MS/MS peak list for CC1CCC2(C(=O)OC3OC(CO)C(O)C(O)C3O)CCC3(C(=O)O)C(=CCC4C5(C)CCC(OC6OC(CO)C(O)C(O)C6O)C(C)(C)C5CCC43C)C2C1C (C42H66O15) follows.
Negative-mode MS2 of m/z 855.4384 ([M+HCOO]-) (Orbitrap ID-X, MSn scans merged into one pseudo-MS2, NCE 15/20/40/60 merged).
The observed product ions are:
59.0136 62 C2H3O2-
71.0136 51 C3H3O2-
89.0240 52 C3H5O3-
101.0240 56 C4H5O3-
113.0242 34 C5H5O3-
161.0450 36 C6H9O5-
179.0554 50 C6H11O6-
603.3890 100 C35H55O8-
